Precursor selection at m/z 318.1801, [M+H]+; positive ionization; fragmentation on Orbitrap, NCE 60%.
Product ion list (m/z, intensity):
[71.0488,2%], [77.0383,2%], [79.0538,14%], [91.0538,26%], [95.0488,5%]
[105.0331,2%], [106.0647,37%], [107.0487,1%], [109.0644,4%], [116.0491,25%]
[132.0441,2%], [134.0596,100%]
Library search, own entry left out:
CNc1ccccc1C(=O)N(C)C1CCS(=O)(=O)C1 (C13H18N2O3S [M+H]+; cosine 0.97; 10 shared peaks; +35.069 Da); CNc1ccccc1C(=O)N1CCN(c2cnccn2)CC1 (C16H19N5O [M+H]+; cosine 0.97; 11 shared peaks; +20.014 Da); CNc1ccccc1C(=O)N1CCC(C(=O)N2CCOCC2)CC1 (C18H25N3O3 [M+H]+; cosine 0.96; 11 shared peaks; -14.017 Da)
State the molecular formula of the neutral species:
C17H23N3O3
The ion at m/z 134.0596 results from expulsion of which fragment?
C9H16N2O2
Peaks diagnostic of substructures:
105.0331 = benzoyl
Total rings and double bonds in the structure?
8
Identify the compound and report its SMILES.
CNc1ccccc1C(=O)N1CCN(C(=O)C2CCCO2)CC1
